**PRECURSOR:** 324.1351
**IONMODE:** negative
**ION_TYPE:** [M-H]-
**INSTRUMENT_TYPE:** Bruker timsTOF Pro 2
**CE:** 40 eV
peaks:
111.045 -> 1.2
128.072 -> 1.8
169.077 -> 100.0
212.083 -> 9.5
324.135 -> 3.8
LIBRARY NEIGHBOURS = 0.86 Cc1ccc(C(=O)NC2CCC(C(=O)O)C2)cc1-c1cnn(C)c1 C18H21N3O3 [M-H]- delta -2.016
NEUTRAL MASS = 325.1426
CANDIDATE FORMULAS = C18H19N3O3 (-0.8 ppm), C12H20N7O2P (+2.4 ppm), C13H28ClN3S2 (+3.3 ppm), C11H24FN5OS2 (+5.4 ppm), C16H24NO4P (-5.9 ppm); 38 CHNOPSFCl formulas within 10 ppm
FORMULA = C18H19N3O3
FRAGMENTS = 212.083 C12H10N3O-; 169.077 C11H9N2-
GROUPS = carboxylic acid; amide; benzene ring; pyrimidine
SMILES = Cc1nc(-c2ccccc2)ncc1C(=O)NC1CCCC1C(=O)O
